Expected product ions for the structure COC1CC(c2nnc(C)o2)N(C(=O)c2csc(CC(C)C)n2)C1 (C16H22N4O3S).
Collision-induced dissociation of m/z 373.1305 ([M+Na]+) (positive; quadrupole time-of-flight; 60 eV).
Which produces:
**tall (>30%)** 168.0482 [C8H10NOS+]
**medium (5-30%)** 80.0619 81.0415 83.9900 [C3H2NS+] 99.0264 124.9938 139.0472
**short (<5%)** 65.0396 [C5H5+] 104.0516 129.0532 140.0501 140.0547 [C7H10NS+] 150.0401 153.0223 166.0704 169.0647
